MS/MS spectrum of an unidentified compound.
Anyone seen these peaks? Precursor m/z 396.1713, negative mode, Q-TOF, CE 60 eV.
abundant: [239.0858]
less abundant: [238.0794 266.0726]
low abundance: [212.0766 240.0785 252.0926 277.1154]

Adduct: [M-H]-
Formula: C22H24FN3O3
Name: N-{2-[(4-fluorophenyl)methyl]-1H-1,3-benzodiazol-5-yl}-4-(methoxymethyl)oxane-4-carboxamide
Smiles: COCC1(C(=O)Nc2ccc3[nH]c(Cc4ccc(F)cc4)nc3c2)CCOCC1
